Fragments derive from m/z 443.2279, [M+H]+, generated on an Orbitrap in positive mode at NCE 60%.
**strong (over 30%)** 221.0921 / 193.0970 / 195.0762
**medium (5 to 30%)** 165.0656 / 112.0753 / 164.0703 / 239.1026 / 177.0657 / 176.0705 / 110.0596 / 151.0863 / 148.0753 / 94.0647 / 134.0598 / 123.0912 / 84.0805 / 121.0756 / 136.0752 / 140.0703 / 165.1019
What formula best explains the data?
C23H30N4O5
Compound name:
N-(4-METHOXY-2-METHYLPHENYL)-4-[5-METHYL-4-(MORPHOLINE-4-CARBONYL)-1,3-OXAZOL-2-YL]PIPERIDINE-1-CARBOXAMIDE
Please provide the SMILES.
COc1ccc(NC(=O)N2CCC(c3nc(C(=O)N4CCOCC4)c(C)o3)CC2)c(C)c1
